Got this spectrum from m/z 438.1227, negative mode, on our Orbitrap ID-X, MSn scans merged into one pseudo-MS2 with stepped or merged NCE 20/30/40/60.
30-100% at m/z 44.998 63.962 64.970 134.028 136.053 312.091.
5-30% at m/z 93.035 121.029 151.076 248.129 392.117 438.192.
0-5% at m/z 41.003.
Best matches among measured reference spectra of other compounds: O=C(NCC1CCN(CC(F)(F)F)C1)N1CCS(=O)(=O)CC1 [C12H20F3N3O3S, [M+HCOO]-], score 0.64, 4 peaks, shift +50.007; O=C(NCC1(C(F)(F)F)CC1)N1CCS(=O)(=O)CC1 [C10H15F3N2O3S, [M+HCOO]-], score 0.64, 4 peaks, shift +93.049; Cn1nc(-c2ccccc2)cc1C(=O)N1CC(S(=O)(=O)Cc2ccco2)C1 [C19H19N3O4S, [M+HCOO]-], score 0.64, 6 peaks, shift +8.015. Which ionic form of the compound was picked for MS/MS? [M+HCOO]-. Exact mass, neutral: 393.1246. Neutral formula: C19H23NO6S. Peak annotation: 312.091 C14H18NO5S-, 134.028 C4H8NO2S-, 63.962 O2S-. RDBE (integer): 9. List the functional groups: amide, sulfone, methoxy, benzene ring, pyrrolidine, furan. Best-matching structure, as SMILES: COc1ccc(CC(=O)N2CCC(S(=O)(=O)Cc3ccco3)C2)cc1OC.
